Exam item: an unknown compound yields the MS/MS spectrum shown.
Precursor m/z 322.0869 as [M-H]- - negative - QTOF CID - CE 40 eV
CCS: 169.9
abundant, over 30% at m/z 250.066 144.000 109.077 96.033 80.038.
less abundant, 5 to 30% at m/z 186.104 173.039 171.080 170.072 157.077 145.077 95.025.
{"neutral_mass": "323.0940", "precursor_ion": "C14H16N3O4S-", "formula": "C14H17N3O4S", "smiles": "CCn1cc(S(=O)(=O)N(C)c2ccccc2C(=O)O)nc1C"}
